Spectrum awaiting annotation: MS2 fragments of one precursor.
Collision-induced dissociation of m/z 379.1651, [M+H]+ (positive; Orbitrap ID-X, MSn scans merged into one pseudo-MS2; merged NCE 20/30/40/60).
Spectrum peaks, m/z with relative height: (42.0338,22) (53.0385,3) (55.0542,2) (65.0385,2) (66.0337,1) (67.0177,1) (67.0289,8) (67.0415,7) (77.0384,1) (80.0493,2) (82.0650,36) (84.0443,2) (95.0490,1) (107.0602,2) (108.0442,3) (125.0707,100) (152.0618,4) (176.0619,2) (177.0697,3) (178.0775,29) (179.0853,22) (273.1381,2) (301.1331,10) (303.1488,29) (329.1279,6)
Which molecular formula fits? C22H22N2O4. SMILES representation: COC(c1ccccc1)(c1ccccc1)C(Oc1nc(C)cc(C)n1)C(=O)O. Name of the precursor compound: Ambrisentan.
